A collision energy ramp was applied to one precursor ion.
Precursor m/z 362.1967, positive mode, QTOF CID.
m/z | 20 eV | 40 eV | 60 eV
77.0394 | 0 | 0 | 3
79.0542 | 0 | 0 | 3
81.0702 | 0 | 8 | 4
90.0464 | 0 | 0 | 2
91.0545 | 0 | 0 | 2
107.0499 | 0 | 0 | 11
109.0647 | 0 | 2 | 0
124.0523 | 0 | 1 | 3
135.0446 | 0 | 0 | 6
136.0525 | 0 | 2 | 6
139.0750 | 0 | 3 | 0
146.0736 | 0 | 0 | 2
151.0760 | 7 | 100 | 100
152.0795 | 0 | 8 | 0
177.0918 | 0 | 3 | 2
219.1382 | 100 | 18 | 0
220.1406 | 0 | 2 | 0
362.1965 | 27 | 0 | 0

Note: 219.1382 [C14H19O2+] is the top peak at low CE, replaced by 151.0760 [C9H11O2+] once the energy is high.
ADDUCT: [M+H]+
FRAGMENTS: 219.1382 C14H19O2+; 151.0760 C9H11O2+; 107.0499 C7H7O+
FORMULA: C20H27NO5
SMILES: COc1ccc(C2(C(=O)N3CCC(C(=O)O)C3)CCCCC2)cc1OC
NAME: 1-[1-(3,4-dimethoxyphenyl)cyclohexanecarbonyl]pyrrolidine-3-carboxylic acid
